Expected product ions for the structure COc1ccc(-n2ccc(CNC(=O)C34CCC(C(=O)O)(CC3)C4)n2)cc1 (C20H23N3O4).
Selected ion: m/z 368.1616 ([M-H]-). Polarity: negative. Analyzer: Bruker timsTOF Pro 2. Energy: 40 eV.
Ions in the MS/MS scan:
> 30 %: 158.0488 [C9H6N2O-]
5–30 %: 368.1616 [C20H22N3O4-]	324.1725 [C19H22N3O2-]	214.0609 [C11H8N3O2-]	173.0717 [C10H9N2O-]	186.0676 [C10H8N3O-]	131.0374 [C8H5NO-]	107.0387 [C6H5NO-]
CCS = 194.1
